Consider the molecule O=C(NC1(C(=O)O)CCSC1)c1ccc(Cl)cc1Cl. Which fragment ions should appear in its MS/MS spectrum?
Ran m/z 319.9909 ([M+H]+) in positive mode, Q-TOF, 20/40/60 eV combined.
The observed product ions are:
big peaks at m/z 172.956 [C7H3Cl2O+], 144.961 [C6H3Cl2+].
mid-size peaks at m/z 108.984 [C6H2Cl+], 273.986 [C11H10Cl2NOS+], 102.037 [C4H8NS+].
